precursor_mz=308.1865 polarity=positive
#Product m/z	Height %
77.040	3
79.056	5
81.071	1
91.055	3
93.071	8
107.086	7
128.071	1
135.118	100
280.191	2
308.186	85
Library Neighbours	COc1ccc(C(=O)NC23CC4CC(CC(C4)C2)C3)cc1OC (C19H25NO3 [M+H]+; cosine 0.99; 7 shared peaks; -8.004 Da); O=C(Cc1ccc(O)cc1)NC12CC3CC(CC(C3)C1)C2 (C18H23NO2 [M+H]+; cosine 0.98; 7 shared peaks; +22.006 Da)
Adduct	[M+H]+
Neutral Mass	307.1784
Formula	C17H25NO4
Fragments	135.118 C10H15+; 107.086 C8H11+; 93.071 C7H9+; 79.056 C6H7+
Smiles	O=C(O)C1(O)CCN(C(=O)C23CC4CC(CC(C4)C2)C3)CC1
Instrument	Bruker timsTOF Pro 2
Collision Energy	20/40/60 eV combined
Ccs	173.1
